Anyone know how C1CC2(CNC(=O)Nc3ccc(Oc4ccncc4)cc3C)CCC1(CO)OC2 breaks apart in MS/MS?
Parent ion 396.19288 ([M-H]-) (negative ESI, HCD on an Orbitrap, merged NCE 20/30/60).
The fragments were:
    120.04494 3
    121.05277 19
    157.07663 3
    184.06367 6
    199.08742 100
    396.19295 16
